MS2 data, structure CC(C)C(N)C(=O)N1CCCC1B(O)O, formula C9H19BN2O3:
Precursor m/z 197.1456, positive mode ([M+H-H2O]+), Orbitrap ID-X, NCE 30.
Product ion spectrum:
70.065 23
72.080 4
126.072 100
179.135 5
